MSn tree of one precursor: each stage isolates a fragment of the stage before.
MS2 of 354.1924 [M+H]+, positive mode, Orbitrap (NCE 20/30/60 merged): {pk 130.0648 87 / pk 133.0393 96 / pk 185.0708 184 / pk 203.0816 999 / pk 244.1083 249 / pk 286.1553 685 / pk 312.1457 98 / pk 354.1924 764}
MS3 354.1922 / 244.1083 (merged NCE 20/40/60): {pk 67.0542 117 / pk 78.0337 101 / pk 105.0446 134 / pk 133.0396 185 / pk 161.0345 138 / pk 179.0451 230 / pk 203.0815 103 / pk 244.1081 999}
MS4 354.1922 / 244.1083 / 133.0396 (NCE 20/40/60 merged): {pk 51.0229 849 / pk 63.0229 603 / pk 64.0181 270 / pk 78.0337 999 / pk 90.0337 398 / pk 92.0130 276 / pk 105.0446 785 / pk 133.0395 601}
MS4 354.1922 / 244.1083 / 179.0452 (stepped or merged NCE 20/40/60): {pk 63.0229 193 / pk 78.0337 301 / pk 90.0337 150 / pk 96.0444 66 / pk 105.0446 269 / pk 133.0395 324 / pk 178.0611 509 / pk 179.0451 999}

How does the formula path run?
C19H24N5O2+, minus C6H10N2 gives C13H14N3O2+, minus C6H9NO gives C7H5N2O+
1. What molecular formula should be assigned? C19H23N5O2
2. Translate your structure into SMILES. Cc1cc(C(=O)N2CCCC(n3ccnc3)C2)c2c(C(C)C)noc2n1
